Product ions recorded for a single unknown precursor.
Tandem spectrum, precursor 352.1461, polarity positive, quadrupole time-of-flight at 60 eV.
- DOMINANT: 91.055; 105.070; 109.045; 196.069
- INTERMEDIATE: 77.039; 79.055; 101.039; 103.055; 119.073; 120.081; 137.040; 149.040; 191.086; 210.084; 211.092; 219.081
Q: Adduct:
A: [M+H]+
Q: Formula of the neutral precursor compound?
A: C20H18FN3O2
Q: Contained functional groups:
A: amide; benzene ring; pyrazole; aryl fluoride
Q: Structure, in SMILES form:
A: O=C(NCc1cccc(Cn2cccn2)c1)C1Cc2cc(F)ccc2O1
